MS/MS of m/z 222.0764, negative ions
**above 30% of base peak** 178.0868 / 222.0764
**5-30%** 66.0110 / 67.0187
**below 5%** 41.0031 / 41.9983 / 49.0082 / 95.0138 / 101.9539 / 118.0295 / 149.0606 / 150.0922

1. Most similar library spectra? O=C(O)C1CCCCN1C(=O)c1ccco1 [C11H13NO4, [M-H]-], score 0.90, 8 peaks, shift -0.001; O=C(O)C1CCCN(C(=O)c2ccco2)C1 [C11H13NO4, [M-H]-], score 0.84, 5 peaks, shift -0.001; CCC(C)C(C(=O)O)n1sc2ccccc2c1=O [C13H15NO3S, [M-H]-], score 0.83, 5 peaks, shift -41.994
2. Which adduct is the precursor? [M-H]-
3. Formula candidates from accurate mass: C6H14ClN5O2 (+0.3 ppm), C9H15F2NOS (-2.5 ppm), C11H13NO4 (-3.5 ppm); 4 CHNOPSFCl formulas within 5 ppm
4. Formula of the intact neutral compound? C11H13NO4
5. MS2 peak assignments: 178.0868 C10H12NO2-, 67.0187 C4H3O-, 66.0110 C4H2O-, 49.0082 C4H-, 41.0031 C2HO-
6. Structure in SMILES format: O=C(O)C1CCN(C(=O)c2ccco2)CC1
7. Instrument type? Orbitrap ID-X
8. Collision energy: stepped or merged NCE 20/30/60
